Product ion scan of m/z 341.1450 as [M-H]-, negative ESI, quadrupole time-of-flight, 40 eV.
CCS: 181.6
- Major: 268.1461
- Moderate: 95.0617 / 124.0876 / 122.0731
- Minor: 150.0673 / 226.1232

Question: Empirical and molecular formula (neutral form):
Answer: C18H22N4OS
Question: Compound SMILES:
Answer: c1(C2(C(=O)N3CCCC(Nc4nc(C)ns4)C3)CC2)ccccc1
Question: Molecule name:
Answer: N-(3-methyl-1,2,4-thiadiazol-5-yl)-1-(1-phenylcyclopropanecarbonyl)piperidin-3-amine
